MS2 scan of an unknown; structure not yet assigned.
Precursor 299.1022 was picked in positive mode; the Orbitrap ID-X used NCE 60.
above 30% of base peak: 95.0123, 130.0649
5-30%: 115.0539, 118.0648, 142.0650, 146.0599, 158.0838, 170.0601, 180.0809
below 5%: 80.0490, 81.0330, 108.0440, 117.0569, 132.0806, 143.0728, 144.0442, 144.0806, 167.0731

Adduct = [M+H]+
Formula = C16H14N2O4
Smiles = O=C(NC(Cc1c[nH]c2ccccc12)C(=O)O)c1ccco1
Name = 2-[(Furan-2-carbonyl)-amino]-3-(1H-indol-3-yl)-propionic acid
